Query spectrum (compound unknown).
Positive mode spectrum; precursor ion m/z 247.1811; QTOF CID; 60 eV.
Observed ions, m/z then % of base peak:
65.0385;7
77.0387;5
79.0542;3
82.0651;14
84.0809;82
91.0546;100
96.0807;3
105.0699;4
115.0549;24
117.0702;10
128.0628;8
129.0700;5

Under [M+H]+, neutral M equals 247.1811 - 1.0073 = 246.1738 Da.
At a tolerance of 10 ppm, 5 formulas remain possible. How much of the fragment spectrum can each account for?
C12H23FN2O2 -2.2 ppm, 37%
C15H22N2O +2.5 ppm, 100%
C13H27O2P -4.2 ppm, 0%
C14H27ClO -5.0 ppm, 0%
C8H19FN8 +8.7 ppm, 59%
Formula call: C15H22N2O | +2.5 ppm | RDBE 6
Key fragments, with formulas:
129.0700 C10H9+, loss of C5H14N2O
128.0628 C10H8+, loss of C5H15N2O
117.0702 C9H9+, loss of C6H14N2O
115.0549 C9H7+, loss of C6H16N2O
91.0546 C7H7+, loss of C8H16N2O; benzyl/tropylium
84.0809 C5H10N+, loss of C10H13NO
82.0651 C5H8N+, loss of C10H15NO
77.0387 C6H5+, loss of C9H18N2O; phenyl
65.0385 C5H5+, loss of C10H18N2O
Matched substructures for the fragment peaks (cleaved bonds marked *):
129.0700 *CC(*)CCc1ccccc1
117.0702 *C(*)CCc1ccccc1
115.0549 *C(*)CCc1ccccc1
91.0546 *Cc1ccccc1
Final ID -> CNC(=O)CN1CCCC1CCc1ccccc1 | C15H22N2O
